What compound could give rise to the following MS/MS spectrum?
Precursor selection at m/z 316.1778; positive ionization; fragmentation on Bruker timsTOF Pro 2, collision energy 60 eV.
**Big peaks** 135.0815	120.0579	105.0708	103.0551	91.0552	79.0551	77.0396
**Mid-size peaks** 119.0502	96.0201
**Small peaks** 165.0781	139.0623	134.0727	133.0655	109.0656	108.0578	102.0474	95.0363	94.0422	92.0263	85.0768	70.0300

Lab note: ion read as [M+H]+, so M = 316.1778 - 1.0073 = 315.1705 Da.
23 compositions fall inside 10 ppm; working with C16H21N5O2 (+3.2 ppm; RDBE 9).
Sub-formulas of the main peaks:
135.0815 C9H11O+, loss of C7H11N5O
105.0708 C8H9+, loss of C8H13N5O2
103.0551 C8H7+, loss of C8H15N5O2
96.0201 C3H2N3O+, loss of C13H20N2O
91.0552 C7H7+, loss of C9H15N5O2; benzyl/tropylium
79.0551 C6H7+, loss of C10H15N5O2
77.0396 C6H5+, loss of C10H17N5O2; phenyl
Possible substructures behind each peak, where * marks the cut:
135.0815 *C(C)c1cccc(OC)c1
105.0708 *c1cccc(C(*)C)c1
103.0551 *c1cccc(C(*)C)c1
96.0201 *C(=O)c1c[nH]nn1
Candidate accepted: COc1cccc(C(C)N2CCN(C(=O)c3c[nH]nn3)CC2)c1, C16H21N5O2.
